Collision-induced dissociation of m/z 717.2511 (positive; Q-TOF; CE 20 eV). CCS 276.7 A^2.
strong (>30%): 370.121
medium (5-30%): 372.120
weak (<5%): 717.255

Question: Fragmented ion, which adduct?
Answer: [2M+Na]+
Question: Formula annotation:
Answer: C17H21N3O3S
